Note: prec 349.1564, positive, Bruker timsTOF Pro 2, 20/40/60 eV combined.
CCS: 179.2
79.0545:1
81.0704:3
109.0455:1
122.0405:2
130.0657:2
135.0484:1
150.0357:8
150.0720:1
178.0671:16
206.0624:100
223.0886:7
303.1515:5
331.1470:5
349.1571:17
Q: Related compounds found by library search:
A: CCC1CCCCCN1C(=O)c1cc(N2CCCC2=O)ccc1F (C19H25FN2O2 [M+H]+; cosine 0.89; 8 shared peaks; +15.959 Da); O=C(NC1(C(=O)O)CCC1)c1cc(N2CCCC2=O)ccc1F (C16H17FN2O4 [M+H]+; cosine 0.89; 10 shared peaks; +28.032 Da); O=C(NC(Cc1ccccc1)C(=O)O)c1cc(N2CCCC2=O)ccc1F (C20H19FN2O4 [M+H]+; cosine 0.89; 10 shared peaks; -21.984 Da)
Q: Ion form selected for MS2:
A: [M+H]+
Q: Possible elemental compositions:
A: C18H21FN2O4 (+1.7 ppm), C14H20N8OS (+3.0 ppm), C15H21N6O2P (+7.9 ppm); 69 CHNOPSFCl formulas within 10 ppm
Q: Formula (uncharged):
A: C18H21FN2O4
Q: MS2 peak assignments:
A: 303.1515 C17H20FN2O2+, 223.0886 C11H12FN2O2+, 206.0624 C11H9FNO2+, 178.0671 C10H9FNO+, 150.0357 C8H5FNO+
Q: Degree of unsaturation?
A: 9
Q: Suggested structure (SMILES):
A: O=C(NC1CCC(C(=O)O)CC1)c1cc(N2CCCC2=O)ccc1F
